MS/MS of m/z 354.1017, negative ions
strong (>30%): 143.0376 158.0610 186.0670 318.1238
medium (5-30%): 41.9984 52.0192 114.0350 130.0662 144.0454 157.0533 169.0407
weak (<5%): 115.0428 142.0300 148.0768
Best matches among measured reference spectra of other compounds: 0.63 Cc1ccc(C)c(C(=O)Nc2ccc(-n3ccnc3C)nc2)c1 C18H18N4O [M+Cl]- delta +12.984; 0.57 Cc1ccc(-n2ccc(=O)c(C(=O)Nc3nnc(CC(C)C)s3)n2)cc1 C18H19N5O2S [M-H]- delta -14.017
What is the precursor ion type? [M+Cl]-
Computed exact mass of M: 319.1321
Composition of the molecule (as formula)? C19H17N3O2
Functional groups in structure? amide; phenol; benzene ring; pyridine
Please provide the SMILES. O=C(CCc1ccccc1)NN=Cc1ccc2cccc(O)c2n1
Instrument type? Orbitrap ID-X, MSn scans merged into one pseudo-MS2
Collision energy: merged NCE 15/20/40/60
